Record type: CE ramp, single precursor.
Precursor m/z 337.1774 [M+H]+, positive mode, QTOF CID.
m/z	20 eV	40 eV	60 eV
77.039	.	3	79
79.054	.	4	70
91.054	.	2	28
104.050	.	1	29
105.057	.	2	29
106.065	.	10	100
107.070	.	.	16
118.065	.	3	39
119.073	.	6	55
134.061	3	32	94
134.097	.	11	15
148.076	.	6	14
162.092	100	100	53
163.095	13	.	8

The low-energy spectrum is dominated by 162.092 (C10H12NO+), the high-energy spectrum by 106.065 (C7H8N+).
fragments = 162.092 C10H12NO+, 148.076 C9H10NO+, 134.097 C9H12N+, 134.061 C8H8NO+, 119.073 C8H9N+, 118.065 C8H8N+, 106.065 C7H8N+, 105.057 C7H7N+
formula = C18H20N6O
smiles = CCN(C)c1ccc(C(=O)Nc2cc(-n3cnnn3)ccc2C)cc1
